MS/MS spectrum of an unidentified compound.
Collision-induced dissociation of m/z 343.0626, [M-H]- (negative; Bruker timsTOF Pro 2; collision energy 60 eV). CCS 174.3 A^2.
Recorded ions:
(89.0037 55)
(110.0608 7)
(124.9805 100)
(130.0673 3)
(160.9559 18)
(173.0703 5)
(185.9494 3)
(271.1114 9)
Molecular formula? C15H18Cl2N2O3. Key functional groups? amide, phenol, benzene ring, piperidine, aryl chloride. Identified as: 1-(2,4-dichloro-6-hydroxybenzoyl)-N,N-dimethylpiperidine-3-carboxamide. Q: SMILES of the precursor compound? CN(C)C(=O)C1CCCN(C(=O)c2c(O)cc(Cl)cc2Cl)C1.
